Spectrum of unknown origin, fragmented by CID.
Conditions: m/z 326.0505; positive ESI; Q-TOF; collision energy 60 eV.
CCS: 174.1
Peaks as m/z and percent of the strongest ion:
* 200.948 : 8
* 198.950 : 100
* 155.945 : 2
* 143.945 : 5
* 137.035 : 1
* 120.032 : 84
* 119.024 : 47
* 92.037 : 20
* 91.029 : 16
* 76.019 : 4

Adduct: [M+H]+
Formula: C13H16BrN3O2
Smiles: CC1CCC(C)N1C(=O)C(=O)Nc1cncc(Br)c1
